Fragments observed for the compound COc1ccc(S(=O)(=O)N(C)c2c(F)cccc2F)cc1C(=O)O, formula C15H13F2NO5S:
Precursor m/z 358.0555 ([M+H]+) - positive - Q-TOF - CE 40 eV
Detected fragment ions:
tall (30-100%): 143.0547; 151.0399; 142.0475 [C7H6F2N+]; 136.0164 | medium (5-30%): 95.0496 [C6H7O+]; 167.0358; 135.0084; 215.0027 [C8H7O5S+]; 134.0365 [C8H6O2+] | short (0-5%): 123.0438 [C7H7O2+]; 108.0217
